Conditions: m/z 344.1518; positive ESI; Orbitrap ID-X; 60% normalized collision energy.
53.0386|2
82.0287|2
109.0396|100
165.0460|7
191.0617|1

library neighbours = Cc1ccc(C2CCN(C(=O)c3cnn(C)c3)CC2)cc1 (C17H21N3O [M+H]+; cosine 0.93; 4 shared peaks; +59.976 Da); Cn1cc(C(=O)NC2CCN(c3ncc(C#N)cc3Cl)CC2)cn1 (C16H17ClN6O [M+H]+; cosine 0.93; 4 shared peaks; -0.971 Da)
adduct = [M+H]+
neutral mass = 343.1445
formula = C17H18FN5O2
smiles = Cn1cc(C(=O)NC2CCN(c3nc4c(F)cccc4o3)CC2)cn1
